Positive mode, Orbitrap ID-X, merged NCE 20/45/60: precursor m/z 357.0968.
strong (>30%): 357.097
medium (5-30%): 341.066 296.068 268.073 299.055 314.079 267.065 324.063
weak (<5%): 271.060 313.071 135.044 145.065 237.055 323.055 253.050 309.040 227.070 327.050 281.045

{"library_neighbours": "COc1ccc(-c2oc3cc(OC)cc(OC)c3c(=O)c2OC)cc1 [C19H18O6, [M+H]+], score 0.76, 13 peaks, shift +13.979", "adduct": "[M+H]+", "formula": "C19H16O7", "fragments": "341.066 C18H13O7+; 324.063 C18H12O6+; 314.079 C17H14O6+; 313.071 C17H13O6+; 299.055 C16H11O6+; 296.068 C17H12O5+; 268.073 C16H12O4+; 267.065 C16H11O4+", "class": "O-methylated flavonoids", "smiles": "COc1ccc(-c2oc3cc4c(c(OC)c3c(=O)c2OC)OCO4)cc1"}
